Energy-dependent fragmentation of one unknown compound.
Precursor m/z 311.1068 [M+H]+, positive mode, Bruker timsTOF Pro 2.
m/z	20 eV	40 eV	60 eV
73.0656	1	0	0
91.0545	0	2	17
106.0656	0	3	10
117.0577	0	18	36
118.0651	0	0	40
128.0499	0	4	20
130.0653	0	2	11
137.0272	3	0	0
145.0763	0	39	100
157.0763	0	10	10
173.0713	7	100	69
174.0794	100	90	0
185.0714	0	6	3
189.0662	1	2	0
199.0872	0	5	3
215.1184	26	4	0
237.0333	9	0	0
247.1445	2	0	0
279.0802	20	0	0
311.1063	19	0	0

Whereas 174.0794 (C10H10N2O+) is the most intense fragment under gentle conditions, 145.0763 (C9H9N2+) prevails under harsh ones.
Which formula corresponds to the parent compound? C14H18N2O4S. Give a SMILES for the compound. COC(C)CS(=O)(=O)Nc1cccc(-c2ncco2)c1C.
